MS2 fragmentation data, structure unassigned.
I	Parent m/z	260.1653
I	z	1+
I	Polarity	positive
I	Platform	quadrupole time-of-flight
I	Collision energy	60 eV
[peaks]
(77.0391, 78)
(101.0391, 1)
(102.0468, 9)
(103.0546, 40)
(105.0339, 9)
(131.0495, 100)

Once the [M+H]+ adduct is accounted for, M = 260.1653 - 1.0073 = 259.1580 Da.
Neutral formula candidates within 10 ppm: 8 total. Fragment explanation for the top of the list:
C9H21N7S +0.4 ppm, 33%
C13H22FNO3 -1.3 ppm, 0%
C16H21NO2 +3.1 ppm, 100%
C11H22ClN5 +6.4 ppm, 0%
C9H18FN7O +9.0 ppm, 37%
Most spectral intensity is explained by C16H21NO2; it sits at +3.1 ppm with RDBE 7.
Fragment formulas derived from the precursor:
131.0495 C9H7O+, loss of C7H15NO
103.0546 C8H7+, loss of C8H15NO2
102.0468 C8H6+, loss of C8H16NO2
77.0391 C6H5+, loss of C10H17NO2; phenyl
Substructure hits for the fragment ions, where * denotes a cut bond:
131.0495 *Cc1cc2ccccc2o1
In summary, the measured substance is CC(C)OC1CC(NCc2cc3ccccc3o2)C1, of composition C16H21NO2.
